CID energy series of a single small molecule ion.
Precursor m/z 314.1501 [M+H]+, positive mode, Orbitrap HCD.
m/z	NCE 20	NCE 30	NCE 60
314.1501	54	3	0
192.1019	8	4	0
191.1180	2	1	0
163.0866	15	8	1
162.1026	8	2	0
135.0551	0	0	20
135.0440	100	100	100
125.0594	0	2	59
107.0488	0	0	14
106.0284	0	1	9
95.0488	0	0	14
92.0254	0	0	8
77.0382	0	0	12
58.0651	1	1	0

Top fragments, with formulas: 163.0866 C9H11N2O+, 135.0551 C7H7N2O+, 135.0440 C8H7O2+, 107.0488 C7H7O+, 95.0488 C6H7O+, 77.0382 C6H5+. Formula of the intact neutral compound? C17H19N3O3. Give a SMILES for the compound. COc1cccc(C(=O)NCCCNC(=O)c2ccncc2)c1.
